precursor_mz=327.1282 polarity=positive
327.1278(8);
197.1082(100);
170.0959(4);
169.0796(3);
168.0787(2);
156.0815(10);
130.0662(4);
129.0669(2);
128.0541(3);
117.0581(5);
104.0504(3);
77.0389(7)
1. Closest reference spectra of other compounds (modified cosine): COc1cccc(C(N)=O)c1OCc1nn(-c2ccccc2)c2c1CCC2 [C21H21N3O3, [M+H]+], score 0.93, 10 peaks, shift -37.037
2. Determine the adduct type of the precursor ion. [M+H]+
3. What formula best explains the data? C17H18N4OS
4. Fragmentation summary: 197.1082 C13H13N2+; 169.0796 C8H13N2S+; 77.0389 C6H5+
5. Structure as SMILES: c12c(CSCc3noc(C)n3)nn(-c3ccccc3)c1CCC2
6. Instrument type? Bruker timsTOF Pro 2
7. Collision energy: 20/40/60 eV combined
8. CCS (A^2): 175.4
